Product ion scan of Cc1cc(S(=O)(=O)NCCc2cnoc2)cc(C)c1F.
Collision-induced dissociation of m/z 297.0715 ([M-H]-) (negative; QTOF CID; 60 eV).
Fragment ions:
61.970  0.03 NOS-, 63.962  0.06 O2S-
77.965  0.24 NO2S-, 78.973  0.52 HNO2S-
79.980  0.67 H2NO2S-, 138.073  1.00
139.057  0.16, 202.034  0.33
